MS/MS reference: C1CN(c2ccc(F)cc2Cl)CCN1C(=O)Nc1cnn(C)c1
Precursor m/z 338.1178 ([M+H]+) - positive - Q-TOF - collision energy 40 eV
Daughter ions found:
30-100%: [124.0509 [C5H6N3O+]]
5-30%: [81.0453 / 172.0326 [C8H8ClFN+] / 215.0749 [C10H13ClFN2+]]
0-5%: [82.0527 [C4H6N2+] / 96.0559 [C4H6N3+] / 97.0400 [C4H5N2O+] / 137.0639 [C8H8FN+]]
CCS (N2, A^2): 188.3
